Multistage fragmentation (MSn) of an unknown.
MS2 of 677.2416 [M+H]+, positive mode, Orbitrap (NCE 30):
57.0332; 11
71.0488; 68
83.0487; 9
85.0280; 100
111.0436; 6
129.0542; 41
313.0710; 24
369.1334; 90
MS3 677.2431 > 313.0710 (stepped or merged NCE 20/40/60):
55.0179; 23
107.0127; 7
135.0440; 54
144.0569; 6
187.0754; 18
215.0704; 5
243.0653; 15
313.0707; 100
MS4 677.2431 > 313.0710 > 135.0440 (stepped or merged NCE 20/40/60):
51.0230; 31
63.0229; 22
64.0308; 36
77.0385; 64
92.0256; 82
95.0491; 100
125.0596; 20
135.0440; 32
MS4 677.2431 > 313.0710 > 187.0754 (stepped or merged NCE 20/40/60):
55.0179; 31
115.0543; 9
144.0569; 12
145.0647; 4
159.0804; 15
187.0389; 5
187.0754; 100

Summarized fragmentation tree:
C33H41O15+ -(C16H28O9)-> C17H13O6+
{"formula": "C33H40O15", "class": "Phenylpropanoids and polyketides > Flavonoids > Flavonoid glycosides", "np_class": "Shikimates and Phenylpropanoids; Flavonoids", "name": "Sagittatoside A", "smiles": "COc1ccc(-c2oc3c(CC=C(C)C)c(O)cc(O)c3c(=O)c2OC2OC(C)C(O)C(O)C2OC2OC(CO)C(O)C(O)C2O)cc1", "main_family": "Berberidaceae"}
